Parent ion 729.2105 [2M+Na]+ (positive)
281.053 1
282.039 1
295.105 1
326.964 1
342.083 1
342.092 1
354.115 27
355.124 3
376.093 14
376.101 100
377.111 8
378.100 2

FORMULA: C15H14F3N5O2
INSTRUMENT: Bruker timsTOF Pro 2
COLLISION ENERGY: 40 eV
CCS: 249.7
